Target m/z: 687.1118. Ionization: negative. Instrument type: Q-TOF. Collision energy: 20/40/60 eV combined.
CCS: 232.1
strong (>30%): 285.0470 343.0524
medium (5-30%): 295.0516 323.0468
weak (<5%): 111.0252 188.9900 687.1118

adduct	[2M-H]-
formula	C12H13FN4O5S
rdbe	8
name	2-(2-fluoro-4-{[(1-methyl-1H-1,2,3-triazol-5-yl)methyl]sulfamoyl}phenoxy)acetic acid
smiles	Cn1nncc1CNS(=O)(=O)c1ccc(OCC(=O)O)c(F)c1
